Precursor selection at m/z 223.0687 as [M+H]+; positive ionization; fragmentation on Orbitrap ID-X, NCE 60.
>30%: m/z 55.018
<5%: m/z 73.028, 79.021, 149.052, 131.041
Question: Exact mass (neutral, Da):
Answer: 222.0616
Question: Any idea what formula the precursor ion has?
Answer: C8H10F3N2O2+
Question: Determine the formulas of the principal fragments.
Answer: 131.041 C5H5F2N2+, 73.028 C3H5O2+, 55.018 C3H3O+
Question: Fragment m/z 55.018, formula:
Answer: C3H3O+
Question: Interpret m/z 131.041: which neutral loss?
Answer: C3H5FO2
Question: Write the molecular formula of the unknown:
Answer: C8H9F3N2O2
Question: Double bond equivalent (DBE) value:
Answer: 4
Question: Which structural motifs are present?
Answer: carboxylic acid, pyrazole, trifluoromethyl
Question: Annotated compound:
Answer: 3-[5-methyl-3-(trifluoromethyl)-1H-pyrazol-1-yl]propanoic acid
Question: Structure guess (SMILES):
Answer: Cc1cc(C(F)(F)F)nn1CCC(=O)O
